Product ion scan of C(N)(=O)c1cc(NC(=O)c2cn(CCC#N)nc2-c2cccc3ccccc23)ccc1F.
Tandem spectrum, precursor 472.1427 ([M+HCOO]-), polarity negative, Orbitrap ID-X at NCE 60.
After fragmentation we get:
41.998 (8, CNO-), 153.047 (6, C7H6FN2O-), 193.077 (100, C13H9N2-)
